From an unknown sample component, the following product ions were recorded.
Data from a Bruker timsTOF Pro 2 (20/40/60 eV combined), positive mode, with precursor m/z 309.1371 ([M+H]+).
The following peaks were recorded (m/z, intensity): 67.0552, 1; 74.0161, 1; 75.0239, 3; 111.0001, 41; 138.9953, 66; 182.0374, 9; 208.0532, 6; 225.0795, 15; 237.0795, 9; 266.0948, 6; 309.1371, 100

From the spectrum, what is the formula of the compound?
C16H21ClN2O2
Structure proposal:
O=C(c1cccc(Cl)c1)N1CCN(C2CCOCC2)CC1
